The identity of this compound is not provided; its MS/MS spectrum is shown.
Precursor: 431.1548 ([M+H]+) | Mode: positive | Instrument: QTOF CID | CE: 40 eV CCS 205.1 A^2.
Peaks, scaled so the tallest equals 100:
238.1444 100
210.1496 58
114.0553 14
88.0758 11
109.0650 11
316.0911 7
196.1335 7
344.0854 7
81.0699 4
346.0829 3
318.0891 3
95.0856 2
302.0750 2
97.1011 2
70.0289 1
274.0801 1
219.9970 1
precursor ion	C20H26ClF2N2O4+
fragments	114.0553 C5H8NO2+, 109.0650 C7H9O+, 88.0758 C4H10NO+
formula	C20H25ClF2N2O4
groups	amide; benzene ring; morpholine; aryl chloride
smiles	O=C(CC1(CC(=O)N2CCOCC2)CCCC1)Nc1ccc(OC(F)F)c(Cl)c1
